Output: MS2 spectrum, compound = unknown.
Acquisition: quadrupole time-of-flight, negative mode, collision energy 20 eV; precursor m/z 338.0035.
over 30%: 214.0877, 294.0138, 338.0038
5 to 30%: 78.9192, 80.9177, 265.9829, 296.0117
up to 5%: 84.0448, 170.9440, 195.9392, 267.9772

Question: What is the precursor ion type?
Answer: [M-H]-
Question: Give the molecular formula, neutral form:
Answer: C14H14BrNO4
Question: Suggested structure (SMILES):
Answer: O=C(O)C1(C(=O)NC2CCOc3c(Br)cccc32)CC1
